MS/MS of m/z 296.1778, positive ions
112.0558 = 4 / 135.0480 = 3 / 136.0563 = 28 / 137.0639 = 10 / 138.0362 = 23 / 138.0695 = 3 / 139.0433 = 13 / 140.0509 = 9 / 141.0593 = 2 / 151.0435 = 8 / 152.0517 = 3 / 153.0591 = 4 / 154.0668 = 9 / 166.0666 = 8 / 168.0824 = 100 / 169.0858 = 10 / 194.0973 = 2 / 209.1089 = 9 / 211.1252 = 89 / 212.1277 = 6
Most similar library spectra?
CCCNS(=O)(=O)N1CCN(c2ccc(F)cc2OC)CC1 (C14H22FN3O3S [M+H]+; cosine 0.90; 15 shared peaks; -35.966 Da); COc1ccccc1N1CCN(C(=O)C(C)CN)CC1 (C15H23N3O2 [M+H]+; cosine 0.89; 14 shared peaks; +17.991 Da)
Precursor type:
[M+H]+
Write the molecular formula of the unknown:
C15H22FN3O2
Suggested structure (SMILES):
CCC(N)C(=O)N1CCN(c2ccc(F)cc2OC)CC1
Instrument:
Bruker timsTOF Pro 2
Energy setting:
40 eV
